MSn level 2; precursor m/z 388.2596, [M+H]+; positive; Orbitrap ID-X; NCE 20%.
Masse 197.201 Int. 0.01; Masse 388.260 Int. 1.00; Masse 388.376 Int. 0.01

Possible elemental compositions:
C22H33N3O3 (+0.3 ppm), C15H33N9OS (-1.4 ppm), C17H34ClN7O (+2.5 ppm), C17H33F4N3O2 (+3.7 ppm); 18 CHNOPSFCl formulas within 5 ppm
Formula:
C22H33N3O3
Compound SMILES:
O=C(COc1ccccc1)NCC(=O)N1CCCC(CN2CCC(C)CC2)C1
